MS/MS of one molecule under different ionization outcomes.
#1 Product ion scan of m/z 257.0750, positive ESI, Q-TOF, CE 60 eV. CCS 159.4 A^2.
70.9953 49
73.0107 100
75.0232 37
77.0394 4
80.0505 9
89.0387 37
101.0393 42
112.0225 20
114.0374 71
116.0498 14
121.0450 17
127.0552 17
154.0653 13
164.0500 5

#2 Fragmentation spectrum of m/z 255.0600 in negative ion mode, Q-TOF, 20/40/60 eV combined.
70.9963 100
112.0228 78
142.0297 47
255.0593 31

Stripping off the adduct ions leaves 256.0677 from 257.0750 as [M+H]+, 256.0673 from 255.0600 as [M-H]-.
Formula	C14H12N2OS
Fragments	from the [M+H]+ precursor, 116.0498 C8H6N+; 114.0374 C5H8NS+; 112.0225 C5H6NS+; 101.0393 C8H5+; 75.0232 C6H3+
Smiles	C#Cc1cccc(NC(=O)c2sc(C)nc2C)c1
